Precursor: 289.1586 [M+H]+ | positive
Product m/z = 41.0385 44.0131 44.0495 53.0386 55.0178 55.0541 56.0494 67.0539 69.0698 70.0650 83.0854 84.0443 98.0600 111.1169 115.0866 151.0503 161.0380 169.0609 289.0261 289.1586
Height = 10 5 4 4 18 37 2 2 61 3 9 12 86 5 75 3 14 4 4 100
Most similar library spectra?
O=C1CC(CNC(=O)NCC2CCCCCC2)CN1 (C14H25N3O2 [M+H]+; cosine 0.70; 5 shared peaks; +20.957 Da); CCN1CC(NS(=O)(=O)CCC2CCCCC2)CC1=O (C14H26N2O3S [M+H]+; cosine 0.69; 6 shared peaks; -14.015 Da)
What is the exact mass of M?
288.1508
Which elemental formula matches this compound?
C13H24N2O3S
Detected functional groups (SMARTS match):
lactam; sulfonamide
SMILES:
O=C1CC(CNS(=O)(=O)CCC2CCCCC2)CN1
Instrument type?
Orbitrap ID-X, MSn scans merged into one pseudo-MS2
Collision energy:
stepped or merged NCE 20/30/40/60
